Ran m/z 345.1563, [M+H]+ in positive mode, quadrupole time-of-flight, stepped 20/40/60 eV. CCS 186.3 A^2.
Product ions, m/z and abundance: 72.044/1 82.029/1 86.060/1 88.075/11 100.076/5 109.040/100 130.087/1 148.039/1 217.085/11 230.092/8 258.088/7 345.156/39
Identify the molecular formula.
C17H20N4O4
Functional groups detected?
amide; benzene ring; morpholine; pyrazole
Compound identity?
1-methyl-N-{4-[2-(morpholin-4-yl)-2-oxoethoxy]phenyl}-1H-pyrazole-4-carboxamide
2D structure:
Cn1cc(C(=O)Nc2ccc(OCC(=O)N3CCOCC3)cc2)cn1
